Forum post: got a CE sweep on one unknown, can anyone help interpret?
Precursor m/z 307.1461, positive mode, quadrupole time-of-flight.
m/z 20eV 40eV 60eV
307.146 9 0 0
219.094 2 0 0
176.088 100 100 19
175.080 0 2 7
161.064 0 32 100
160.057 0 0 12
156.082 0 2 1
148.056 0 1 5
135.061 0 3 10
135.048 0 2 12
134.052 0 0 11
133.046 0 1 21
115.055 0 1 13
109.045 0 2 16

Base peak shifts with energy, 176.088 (C11H11FN+) first, then 161.064 (C10H8FN+) at the top of the ramp.
Precursor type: [M+H]+. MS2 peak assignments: 176.088 C11H11FN+, 161.064 C10H8FN+, 160.057 C10H7FN+, 135.048 C8H6FN+, 133.046 C9H6F+, 115.055 C9H7+, 109.045 C7H6F+. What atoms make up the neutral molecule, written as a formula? C16H19FN2O3. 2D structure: Cn1cc(CCNC(=O)C2(O)CCOC2)c2ccc(F)cc21. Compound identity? N-[2-(6-fluoro-1-methyl-1H-indol-3-yl)ethyl]-3-hydroxyoxolane-3-carboxamide.
